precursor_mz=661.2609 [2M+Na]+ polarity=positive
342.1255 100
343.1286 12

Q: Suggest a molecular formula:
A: C16H21N3O2S
Q: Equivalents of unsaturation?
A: 8
Q: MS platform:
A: Bruker timsTOF Pro 2
Q: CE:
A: 40 eV
Q: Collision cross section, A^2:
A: 272.8
